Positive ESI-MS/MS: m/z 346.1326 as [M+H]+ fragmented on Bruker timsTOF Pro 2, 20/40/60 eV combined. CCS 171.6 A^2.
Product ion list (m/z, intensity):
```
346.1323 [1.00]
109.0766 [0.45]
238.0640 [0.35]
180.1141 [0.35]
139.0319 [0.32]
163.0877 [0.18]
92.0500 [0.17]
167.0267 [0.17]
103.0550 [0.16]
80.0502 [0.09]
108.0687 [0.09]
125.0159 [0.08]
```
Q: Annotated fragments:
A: 238.0640 C12H13ClNO2+, 167.0267 C9H8ClO+, 139.0319 C8H8Cl+, 109.0766 C6H9N2+, 108.0687 C6H8N2+, 103.0550 C8H7+, 92.0500 C6H6N+, 80.0502 C5H6N+
Q: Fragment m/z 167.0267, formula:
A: C9H8ClO+
Q: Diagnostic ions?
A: 125.0159 = chlorobenzyl
Q: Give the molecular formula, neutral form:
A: C18H20ClN3O2
Q: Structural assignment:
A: O=C(CCc1cccc(Cl)c1)NCCC(=O)NCc1ccncc1
